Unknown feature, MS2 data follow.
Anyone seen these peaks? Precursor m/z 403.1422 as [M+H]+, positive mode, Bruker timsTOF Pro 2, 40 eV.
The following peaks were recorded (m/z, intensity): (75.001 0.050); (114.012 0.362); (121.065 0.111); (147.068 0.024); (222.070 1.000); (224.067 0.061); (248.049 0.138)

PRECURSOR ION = C17H22F3N4O2S+
FORMULA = C17H21F3N4O2S
SMILES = COc1cccc(Cc2nnc(NC(=O)NC(C(C)(C)C)C(F)(F)F)s2)c1
